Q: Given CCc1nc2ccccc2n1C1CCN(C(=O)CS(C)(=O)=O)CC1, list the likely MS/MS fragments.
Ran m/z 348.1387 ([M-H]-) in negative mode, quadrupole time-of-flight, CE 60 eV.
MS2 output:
strong (>30%): 130.054 145.077
medium (5-30%): 103.958
weak (<5%): 63.963 118.982
Collision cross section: 186.1
